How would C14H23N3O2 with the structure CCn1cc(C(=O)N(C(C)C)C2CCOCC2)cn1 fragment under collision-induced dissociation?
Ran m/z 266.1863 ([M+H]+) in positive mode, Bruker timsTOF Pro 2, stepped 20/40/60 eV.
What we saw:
**dominant, > 30 %** 95.0242, 123.0558
**intermediate, 5–30 %** 182.1295, 266.1872
**minor, ≤ 5 %** 122.0718, 140.0824
Ion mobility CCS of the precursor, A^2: 162.3
